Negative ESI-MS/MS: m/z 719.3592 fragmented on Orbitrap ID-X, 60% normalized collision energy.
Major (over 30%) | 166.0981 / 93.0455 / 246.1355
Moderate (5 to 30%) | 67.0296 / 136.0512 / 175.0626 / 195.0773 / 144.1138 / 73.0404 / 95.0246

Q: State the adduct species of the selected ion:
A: [M-H]-
Q: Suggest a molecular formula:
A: C30H48N12O9
Q: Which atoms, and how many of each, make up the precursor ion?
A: C30H47N12O9-
Q: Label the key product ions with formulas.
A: 246.1355 C12H16N5O-; 166.0981 C8H12N3O-; 136.0512 C6H6N3O-; 93.0455 C5H5N2-; 67.0296 C3H3N2-
Q: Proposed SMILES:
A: CC(C)C(NC(=O)C(CC(=O)O)NC(=O)C(CO)NC(=O)C(N)Cc1cnc[nH]1)C(=O)NC(Cc1cnc[nH]1)C(=O)NC(CCCCN)C(N)=O
Q: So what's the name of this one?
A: HSDVHK-NH2
